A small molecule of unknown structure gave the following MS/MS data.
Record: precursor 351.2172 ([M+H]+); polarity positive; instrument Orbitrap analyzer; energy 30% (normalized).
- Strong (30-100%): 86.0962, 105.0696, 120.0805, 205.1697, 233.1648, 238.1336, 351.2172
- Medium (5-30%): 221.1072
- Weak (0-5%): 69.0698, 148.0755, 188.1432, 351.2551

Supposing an [M+H]+ ion, M works out to 351.2172 - 1.0073 = 350.2099 Da.
Mass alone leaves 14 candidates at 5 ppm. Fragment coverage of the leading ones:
C13H30N6O3S -0.2 ppm, 34%
C11H24F2N10O -1.0 ppm, 99%
C16H26F4N4 +1.6 ppm, 65%
C21H26N4O -2.1 ppm, 100%
C14H23FN10 +2.3 ppm, 91%
Equal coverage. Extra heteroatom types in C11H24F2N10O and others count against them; C21H26N4O stands (-2.1 ppm, RDBE 11).
Consistent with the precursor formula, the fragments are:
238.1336 C15H16N3+, loss of C6H11NO
233.1648 C14H21N2O+, loss of C7H6N2
221.1072 C15H13N2+, loss of C6H14N2O
205.1697 C13H21N2+, loss of C8H6N2O
148.0755 C9H10NO+, loss of C12H17N3
120.0805 C8H10N+, loss of C13H17N3O
105.0696 C8H9+, loss of C13H18N4O
86.0962 C5H12N+, loss of C16H15N3O
Verdict: CC(C)(C)C(N)C(=O)NCc1cccc(Cn2cnc3ccccc32)c1 (formula C21H26N4O).
